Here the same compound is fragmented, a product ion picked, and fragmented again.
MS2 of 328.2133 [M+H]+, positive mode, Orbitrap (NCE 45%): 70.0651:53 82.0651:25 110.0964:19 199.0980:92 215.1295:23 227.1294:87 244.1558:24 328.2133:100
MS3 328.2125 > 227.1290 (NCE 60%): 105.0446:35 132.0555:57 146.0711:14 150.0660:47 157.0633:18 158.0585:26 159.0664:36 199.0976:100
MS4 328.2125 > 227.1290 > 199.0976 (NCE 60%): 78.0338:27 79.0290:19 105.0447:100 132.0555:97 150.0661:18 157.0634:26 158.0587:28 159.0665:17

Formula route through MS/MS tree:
C18H26N5O+ -(C5H11NO)-> C13H15N4+ -(C2H4)-> C11H11N4+
1. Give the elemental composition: C18H25N5O
2. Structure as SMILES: C1CC(N2CCC(Nc3nccn4nc(C5CC5)cc34)C2)CCO1
